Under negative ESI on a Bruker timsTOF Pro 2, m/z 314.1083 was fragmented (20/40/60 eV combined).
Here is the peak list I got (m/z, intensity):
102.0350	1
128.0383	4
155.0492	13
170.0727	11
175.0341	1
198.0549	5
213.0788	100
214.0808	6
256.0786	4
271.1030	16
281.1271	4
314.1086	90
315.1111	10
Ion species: [M-H]-
Give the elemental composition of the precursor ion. C15H16N5OS-
So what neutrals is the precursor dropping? CHNO (isocyanic acid) to 271.1030
Elemental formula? C15H17N5OS
Unsaturation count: 10
Annotated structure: CCCc1nsc(NC(=O)N(C)Cc2ccc(C#N)cc2)n1
